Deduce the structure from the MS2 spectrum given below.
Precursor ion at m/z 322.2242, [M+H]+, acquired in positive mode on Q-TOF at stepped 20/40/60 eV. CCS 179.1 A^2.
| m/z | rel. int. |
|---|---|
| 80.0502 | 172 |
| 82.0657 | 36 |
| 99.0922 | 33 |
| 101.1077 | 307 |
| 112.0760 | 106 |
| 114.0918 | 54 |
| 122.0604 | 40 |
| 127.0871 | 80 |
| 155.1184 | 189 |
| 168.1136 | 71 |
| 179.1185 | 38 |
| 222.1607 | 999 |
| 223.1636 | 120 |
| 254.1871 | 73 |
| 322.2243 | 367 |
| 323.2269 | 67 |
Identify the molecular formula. C16H27N5O2. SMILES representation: [nH]1ccnc1C1CC(OC)CN1CCC(=O)N1CCN(C)CC1. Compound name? 3-[(4R)-2-(1H-imidazol-2-yl)-4-methoxypyrrolidin-1-yl]-1-(4-methylpiperazin-1-yl)propan-1-one.
